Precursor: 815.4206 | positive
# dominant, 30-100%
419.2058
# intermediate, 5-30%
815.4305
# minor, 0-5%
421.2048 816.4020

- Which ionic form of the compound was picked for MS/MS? [2M+Na]+
- What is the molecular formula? C22H28N4O3
- Proposed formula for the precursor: C44H56N8NaO6+
- Main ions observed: 419.2058 C22H28N4NaO3+
- Instrument: Bruker timsTOF Pro 2
- CE: 20 eV
- CCS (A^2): 286.5
